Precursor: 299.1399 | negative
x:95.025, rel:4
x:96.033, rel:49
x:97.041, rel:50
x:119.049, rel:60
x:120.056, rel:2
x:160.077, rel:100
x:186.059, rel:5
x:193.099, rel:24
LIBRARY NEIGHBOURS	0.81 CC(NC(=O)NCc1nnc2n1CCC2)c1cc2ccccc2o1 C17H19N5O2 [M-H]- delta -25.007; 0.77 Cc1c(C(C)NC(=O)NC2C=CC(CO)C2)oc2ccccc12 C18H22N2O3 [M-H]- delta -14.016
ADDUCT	[M-H]-
CANDIDATE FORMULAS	C17H20N2O3 (-0.7 ppm), C13H24F3O2P (+1.9 ppm), C12H20F4N2O2 (+3.6 ppm), C15H25O4P (-6.2 ppm); 32 CHNOPSFCl formulas within 10 ppm
FORMULA	C17H20N2O3
PRECURSOR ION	C17H19N2O3-
SMILES	CC(NC(=O)NC1C=CC(CO)C1)c1cc2ccccc2o1
INSTRUMENT	Bruker timsTOF Pro 2
COLLISION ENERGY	40 eV
CCS	168.3
